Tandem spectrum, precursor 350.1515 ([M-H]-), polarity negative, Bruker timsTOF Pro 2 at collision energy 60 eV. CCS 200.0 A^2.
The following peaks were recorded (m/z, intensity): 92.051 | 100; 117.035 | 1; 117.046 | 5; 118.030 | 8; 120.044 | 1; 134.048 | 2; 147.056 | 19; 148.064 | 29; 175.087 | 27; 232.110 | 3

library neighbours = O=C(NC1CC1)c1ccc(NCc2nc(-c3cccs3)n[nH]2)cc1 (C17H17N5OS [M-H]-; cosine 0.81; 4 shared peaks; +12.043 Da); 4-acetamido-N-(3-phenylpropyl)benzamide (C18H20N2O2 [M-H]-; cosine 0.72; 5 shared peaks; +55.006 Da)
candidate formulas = C20H21N3O3 (+1.4 ppm), C18H23F2N3S (+2.0 ppm), C11H26N7O2PS (-5.3 ppm), C13H26FN5OS2 (+7.1 ppm), C17H22F5NO (-9.6 ppm); 52 CHNOPSFCl formulas within 10 ppm
formula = C20H21N3O3
fragments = 175.087 C10H11N2O-; 148.064 C8H8N2O-; 92.051 C6H6N-
groups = amide, benzene ring
smiles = c1(C(=O)NC2CC2)ccc(NC(=O)CNC(=O)Cc2ccccc2)cc1
